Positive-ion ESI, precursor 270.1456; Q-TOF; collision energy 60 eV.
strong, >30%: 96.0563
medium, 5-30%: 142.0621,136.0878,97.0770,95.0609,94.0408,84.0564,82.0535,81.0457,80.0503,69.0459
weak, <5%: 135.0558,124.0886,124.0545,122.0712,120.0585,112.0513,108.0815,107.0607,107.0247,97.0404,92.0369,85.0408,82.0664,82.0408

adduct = [M+H]+
formula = C12H19N3O4
smiles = CC(C)(C(=O)O)n1cc(NC(=O)COC(C)C)cn1
